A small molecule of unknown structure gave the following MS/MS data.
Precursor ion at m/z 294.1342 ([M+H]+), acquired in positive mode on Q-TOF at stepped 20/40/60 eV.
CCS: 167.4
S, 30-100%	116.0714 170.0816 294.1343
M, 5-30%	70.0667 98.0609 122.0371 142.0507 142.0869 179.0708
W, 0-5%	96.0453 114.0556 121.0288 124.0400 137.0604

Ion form [M+H]+; neutral M computed as 294.1342 - 1.0073 = 293.1269.
Against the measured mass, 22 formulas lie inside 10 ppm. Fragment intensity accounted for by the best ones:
C15H19NO5 +2.0 ppm, 97%
C9H20N5O4P +5.6 ppm, 96%
C8H16FN7O4 +7.3 ppm, 96%
C15H19NO5 is favoured by the fragmentation data (+2.0 ppm; RDBE 7).
Annotated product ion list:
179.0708 C10H11O3+, loss of C5H9NO2
170.0816 C8H12NO3+, loss of C7H8O2
142.0869 C7H12NO2+, loss of C8H8O3
142.0507 C6H8NO3+, loss of C9H12O2
124.0400 C6H6NO2+, loss of C9H14O3
122.0371 C7H6O2+, loss of C8H14NO3
116.0714 C5H10NO2+, loss of C10H10O3
98.0609 C5H8NO+, loss of C10H12O4
70.0667 C4H8N+, loss of C11H12O5; pyrrolinium (proline/pyrrolidine immonium)
Assign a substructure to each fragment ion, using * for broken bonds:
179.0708 *C(=O)CCOc1ccccc1OC
170.0816 *CCC(=O)N1CCC(C(=O)O)C1
142.0869 *OCCC(=O)N1CCC(*)C1
142.0507 *C(=O)N1CCC(C(=O)O)C1
Result: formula C15H19NO5, SMILES C(=O)(O)C1CCN(C(=O)CCOc2ccccc2OC)C1
